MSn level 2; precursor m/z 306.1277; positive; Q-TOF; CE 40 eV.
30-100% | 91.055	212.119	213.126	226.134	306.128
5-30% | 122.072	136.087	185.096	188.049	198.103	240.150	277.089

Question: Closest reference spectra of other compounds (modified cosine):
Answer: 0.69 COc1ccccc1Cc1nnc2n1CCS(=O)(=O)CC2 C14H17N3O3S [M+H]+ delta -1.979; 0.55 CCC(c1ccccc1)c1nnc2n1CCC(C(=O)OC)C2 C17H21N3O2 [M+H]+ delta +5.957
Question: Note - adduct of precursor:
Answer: [M+H]+
Question: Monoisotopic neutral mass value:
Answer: 305.1198
Question: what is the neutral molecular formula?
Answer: C15H19N3O2S
Question: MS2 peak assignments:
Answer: 277.089 C13H15N3O2S+, 240.150 C15H18N3+, 226.134 C14H16N3+, 212.119 C13H14N3+, 198.103 C12H12N3+, 136.087 C7H10N3+, 122.072 C6H8N3+, 91.055 C7H7+
Question: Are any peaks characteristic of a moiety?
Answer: 91.055 = benzyl/tropylium
Question: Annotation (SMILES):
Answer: CCC(c1ccccc1)c1nnc2n1CCS(=O)(=O)CC2
